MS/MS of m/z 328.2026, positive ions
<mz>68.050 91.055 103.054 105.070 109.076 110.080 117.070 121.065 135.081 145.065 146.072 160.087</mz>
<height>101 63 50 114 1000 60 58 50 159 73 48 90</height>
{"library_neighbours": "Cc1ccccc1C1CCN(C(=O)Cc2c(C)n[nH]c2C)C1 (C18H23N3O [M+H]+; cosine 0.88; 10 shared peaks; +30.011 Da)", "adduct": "[M+H]+", "formula": "C19H25N3O2", "smiles": "c1c(OC)ccc2c1C(C)CN(C(=O)Cc1c(C)n[nH]c1C)CC2", "instrument": "Bruker timsTOF Pro 2", "collision_energy": "60 eV", "ccs": "176.7"}
